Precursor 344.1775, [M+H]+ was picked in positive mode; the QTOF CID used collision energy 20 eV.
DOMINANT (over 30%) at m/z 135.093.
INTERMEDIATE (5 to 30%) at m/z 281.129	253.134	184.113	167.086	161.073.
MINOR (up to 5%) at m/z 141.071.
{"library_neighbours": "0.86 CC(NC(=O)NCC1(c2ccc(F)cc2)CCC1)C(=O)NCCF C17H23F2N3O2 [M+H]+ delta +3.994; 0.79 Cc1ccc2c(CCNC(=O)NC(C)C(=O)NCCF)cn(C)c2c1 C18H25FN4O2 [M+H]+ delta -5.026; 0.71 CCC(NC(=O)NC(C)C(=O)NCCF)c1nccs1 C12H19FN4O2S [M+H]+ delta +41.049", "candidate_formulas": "C10H24F2N7O2P (+1.5 ppm), C16H23F2N3O3 (-1.5 ppm), C19H22FN3O2 (+1.8 ppm), C9H23F2N9OS (-3.5 ppm), C22H21N3O (+5.1 ppm); 44 CHNOPSFCl formulas within 10 ppm", "formula": "C19H22FN3O2", "precursor_ion": "C19H23FN3O2+", "smiles": "CC(NC(=O)NC1CC1c1ccc2ccccc2c1)C(=O)NCCF"}
